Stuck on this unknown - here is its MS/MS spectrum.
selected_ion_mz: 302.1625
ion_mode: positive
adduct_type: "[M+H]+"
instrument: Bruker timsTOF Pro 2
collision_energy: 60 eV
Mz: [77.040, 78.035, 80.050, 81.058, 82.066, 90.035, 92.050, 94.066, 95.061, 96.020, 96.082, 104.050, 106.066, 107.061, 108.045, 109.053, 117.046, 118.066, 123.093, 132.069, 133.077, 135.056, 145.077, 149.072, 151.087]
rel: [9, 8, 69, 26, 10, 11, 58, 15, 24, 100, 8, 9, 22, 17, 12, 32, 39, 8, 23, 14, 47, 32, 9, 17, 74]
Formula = C15H19N5O2
Smiles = n1c(C)ccc2c1OCCN2C(=O)c1cn(C(C)(C)C)nn1
